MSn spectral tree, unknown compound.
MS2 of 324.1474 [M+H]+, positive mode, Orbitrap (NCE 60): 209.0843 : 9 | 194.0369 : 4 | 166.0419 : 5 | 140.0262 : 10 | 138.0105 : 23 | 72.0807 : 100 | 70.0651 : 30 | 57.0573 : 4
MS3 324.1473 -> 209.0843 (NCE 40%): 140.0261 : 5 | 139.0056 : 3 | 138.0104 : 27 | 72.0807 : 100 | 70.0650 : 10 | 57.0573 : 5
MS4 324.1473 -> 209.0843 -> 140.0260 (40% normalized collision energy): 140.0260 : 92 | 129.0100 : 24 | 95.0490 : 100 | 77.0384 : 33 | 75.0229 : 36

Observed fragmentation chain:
C16H23ClN3O2+ -(C5H9NO2)-> C11H14ClN2+ -(C4H7N)-> C7H7ClN+
1. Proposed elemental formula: C16H22ClN3O2
2. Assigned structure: c1(N2CCC(N(C)CC(=O)NC(C)C)C2=O)ccccc1Cl
